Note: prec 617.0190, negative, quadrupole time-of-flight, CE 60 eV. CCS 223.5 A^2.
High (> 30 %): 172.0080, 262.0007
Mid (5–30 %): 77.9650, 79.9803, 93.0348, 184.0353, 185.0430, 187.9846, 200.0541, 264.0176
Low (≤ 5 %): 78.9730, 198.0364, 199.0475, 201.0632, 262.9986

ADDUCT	[2M-H]-
FORMULA	C13H11NO4S2
FRAGMENTS	262.0007 C12H8NO2S2-; 187.9846 C6H6NO2S2-; 185.0430 C12H9S-; 79.9803 H2NO2S-; 77.9650 NO2S-
SMILES	NS(=O)(=O)c1ccc(Sc2ccccc2C(=O)O)cc1
NAME	2-[(4-sulfamoylphenyl)sulfanyl]benzoic acid
